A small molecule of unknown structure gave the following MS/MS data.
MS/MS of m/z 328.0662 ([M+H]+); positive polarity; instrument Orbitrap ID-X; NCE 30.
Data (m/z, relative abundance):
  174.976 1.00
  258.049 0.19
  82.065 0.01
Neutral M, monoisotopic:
327.0586
PRECURSOR_FORMULA:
C14H13ClF2N3O2+
What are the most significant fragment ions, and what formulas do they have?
258.049 C12H11ClF2NO+; 174.976 C7H2ClF2O+
Note: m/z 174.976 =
C7H2ClF2O+
m/z 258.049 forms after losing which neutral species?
C2H2N2O
Empirical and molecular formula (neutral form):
C14H12ClF2N3O2
Rings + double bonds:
9
Key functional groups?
amide, benzene ring, piperidine, aryl fluoride, aryl chloride
Connectivity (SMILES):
O=C(c1cc(F)c(Cl)cc1F)N1CCCCC1c1ncon1
